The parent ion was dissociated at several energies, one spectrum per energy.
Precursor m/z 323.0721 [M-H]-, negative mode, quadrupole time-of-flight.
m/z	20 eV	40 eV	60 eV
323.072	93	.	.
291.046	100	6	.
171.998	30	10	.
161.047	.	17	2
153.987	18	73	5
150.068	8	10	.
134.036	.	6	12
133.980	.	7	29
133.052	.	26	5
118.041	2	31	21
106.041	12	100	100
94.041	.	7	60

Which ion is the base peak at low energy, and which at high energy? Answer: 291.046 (C13H9ClFN4O-) and 106.041 (C5H4N3-), respectively.
What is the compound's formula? C14H14ClFN4O2. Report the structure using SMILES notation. C1(c2ncn[nH]2)CC(OC)CN1C(=O)c1cc(F)cc(Cl)c1. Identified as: 5-[(2S,4R)-1-(3-chloro-5-fluorobenzoyl)-4-methoxypyrrolidin-2-yl]-1H-1,2,4-triazole.
